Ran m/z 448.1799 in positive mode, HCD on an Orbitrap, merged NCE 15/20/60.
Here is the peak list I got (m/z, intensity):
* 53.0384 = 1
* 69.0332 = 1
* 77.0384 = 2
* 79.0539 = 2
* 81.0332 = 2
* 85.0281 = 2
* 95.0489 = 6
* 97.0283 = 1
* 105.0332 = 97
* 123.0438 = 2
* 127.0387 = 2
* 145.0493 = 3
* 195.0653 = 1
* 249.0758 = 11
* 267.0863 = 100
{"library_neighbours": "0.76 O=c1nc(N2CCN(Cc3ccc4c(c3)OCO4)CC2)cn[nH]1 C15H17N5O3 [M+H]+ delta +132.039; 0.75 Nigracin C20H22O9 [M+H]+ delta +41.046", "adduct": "[M+NH4]+", "neutral_mass": "430.1475", "candidate_formulas": "C19H25F3N4S2 (-2.8 ppm), C19H26O11 (-3.3 ppm), C16H29ClF2N4OS2 (+5.0 ppm); 112 CHNOPSFCl formulas within 5 ppm", "formula": "C19H26O11", "class": "Carbohydrates and carbohydrate conjugates", "smiles": "O=C(OCC1OC(OC2COC(CO)C(O)C2O)C(O)C(O)C1O)c1ccccc1"}
